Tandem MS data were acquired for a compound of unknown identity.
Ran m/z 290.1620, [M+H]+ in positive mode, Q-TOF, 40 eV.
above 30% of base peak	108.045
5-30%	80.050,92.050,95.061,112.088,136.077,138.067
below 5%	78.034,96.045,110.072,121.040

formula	C14H19N5O2
smiles	CCOc1ncccc1CNC(=O)Nc1c(C)n[nH]c1C
name	3-(3,5-dimethyl-1H-pyrazol-4-yl)-1-[(2-ethoxypyridin-3-yl)methyl]urea
